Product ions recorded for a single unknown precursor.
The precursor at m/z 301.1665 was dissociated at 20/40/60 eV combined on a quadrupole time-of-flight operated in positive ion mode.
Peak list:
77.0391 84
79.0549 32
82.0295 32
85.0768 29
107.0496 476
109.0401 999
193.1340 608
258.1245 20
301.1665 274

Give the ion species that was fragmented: [M+H]+. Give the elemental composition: C16H20N4O2. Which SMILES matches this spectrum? C1CN(Cc2cccc(O)c2)CCN1C(=O)c1cn[nH]c1C.
